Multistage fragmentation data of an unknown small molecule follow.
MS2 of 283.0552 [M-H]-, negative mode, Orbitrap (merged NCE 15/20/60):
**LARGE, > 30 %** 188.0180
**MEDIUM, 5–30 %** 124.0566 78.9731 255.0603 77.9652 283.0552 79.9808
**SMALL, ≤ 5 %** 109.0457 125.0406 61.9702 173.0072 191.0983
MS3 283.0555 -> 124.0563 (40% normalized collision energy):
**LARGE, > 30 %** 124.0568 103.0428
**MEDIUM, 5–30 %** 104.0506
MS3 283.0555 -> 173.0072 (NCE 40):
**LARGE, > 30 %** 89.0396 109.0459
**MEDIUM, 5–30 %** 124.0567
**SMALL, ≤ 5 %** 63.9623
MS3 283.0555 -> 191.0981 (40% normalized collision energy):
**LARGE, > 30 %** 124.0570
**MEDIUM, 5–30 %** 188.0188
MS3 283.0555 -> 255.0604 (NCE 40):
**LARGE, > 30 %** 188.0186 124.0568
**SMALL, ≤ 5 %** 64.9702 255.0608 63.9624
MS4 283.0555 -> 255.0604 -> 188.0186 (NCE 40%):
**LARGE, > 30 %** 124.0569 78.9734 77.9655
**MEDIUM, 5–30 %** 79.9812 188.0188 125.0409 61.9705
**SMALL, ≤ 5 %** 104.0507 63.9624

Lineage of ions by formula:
C12H12FN2O3S- -(C5H6N2O)-> C7H6FO2S-
C12H12FN2O3S- -(CO)-> C11H12FN2O2S- -(C4H5N)-> C7H7FNO2S-
- Molecular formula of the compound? C12H13FN2O3S
- Resolved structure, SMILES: Cc1c(F)cccc1S(=O)(=O)NCCc1cnoc1
